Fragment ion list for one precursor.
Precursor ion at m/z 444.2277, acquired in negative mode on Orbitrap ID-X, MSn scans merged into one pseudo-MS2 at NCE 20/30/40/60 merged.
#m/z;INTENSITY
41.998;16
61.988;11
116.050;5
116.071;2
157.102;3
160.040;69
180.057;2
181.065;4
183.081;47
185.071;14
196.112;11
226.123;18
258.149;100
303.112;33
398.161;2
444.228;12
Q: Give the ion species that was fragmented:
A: [M-H]-
Q: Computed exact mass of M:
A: 445.2365
Q: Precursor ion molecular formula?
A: C27H30N3O3-
Q: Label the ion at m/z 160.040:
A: C9H6NO2-
Q: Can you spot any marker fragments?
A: 41.998 = cyanate
Q: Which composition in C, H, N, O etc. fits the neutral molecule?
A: C27H31N3O3
Q: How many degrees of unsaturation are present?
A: 14
Q: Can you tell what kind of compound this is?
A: Organoheterocyclic compounds > Isoquinolines and derivatives > Isoquinolones and derivatives
Q: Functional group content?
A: amide; lactam; methoxy; benzene ring; indole
Q: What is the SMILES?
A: COCCN1C(=O)c2ccccc2C(C(=O)NCCc2c[nH]c3ccccc23)C12CCCC2
